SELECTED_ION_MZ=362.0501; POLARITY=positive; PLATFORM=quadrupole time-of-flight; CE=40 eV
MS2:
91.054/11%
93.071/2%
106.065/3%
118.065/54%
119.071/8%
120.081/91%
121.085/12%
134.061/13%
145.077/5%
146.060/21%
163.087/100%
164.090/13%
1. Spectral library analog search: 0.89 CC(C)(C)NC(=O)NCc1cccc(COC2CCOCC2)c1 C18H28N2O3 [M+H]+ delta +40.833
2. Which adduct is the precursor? [M+H]+
3. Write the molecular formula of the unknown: C16H16BrN3O2
4. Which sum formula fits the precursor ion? C16H17BrN3O2+
5. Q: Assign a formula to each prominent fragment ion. 163.087 C9H11N2O+, 120.081 C8H10N+, 118.065 C8H8N+
6. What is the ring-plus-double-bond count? 10
7. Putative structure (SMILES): Cc1c(NCC(=O)Nc2ccc(Br)cc2)cccc1C(N)=O
